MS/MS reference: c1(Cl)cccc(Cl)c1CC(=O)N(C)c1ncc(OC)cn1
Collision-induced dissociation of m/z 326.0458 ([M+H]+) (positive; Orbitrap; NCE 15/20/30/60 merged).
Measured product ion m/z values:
0-5%	113.0709, 69.0446, 110.0348, 97.0396, 96.0555
5-30%	97.0634, 138.0662
30-100%	140.0819, 326.0464, 158.9764, 125.0583, 200.0031
